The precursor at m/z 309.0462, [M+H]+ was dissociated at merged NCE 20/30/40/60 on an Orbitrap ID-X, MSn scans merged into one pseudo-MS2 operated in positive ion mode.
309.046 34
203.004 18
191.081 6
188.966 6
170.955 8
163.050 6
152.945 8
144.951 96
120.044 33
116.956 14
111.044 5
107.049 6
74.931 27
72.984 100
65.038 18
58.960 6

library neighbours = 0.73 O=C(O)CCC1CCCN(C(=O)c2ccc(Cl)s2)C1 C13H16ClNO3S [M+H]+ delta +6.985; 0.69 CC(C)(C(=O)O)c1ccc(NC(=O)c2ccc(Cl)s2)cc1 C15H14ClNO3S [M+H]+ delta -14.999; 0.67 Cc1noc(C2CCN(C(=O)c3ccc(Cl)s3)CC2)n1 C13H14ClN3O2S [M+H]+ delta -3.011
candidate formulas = C14H13ClN2O2S (+1.0 ppm), C10H16Cl2F2O4 (-1.5 ppm), C11H17Cl2F3S (+3.0 ppm), C12H18ClO3PS (-4.4 ppm); 43 CHNOPSFCl formulas within 5 ppm
formula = C14H13ClN2O2S
rdbe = 9
smiles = CCOc1ccccc1C=NNC(=O)c1ccc(Cl)s1
